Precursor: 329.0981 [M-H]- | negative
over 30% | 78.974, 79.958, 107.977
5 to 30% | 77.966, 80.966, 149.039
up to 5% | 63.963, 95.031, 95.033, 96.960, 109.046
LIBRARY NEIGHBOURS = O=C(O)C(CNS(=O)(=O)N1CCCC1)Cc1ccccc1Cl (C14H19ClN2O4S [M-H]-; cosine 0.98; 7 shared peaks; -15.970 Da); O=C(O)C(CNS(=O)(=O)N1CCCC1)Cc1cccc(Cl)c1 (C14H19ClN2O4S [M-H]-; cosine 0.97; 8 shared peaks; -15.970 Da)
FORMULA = C14H19FN2O4S
SMILES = N1(S(=O)(=O)NCC(Cc2cccc(F)c2)C(=O)O)CCCC1
INSTRUMENT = Bruker timsTOF Pro 2
COLLISION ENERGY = 60 eV
CCS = 174.0
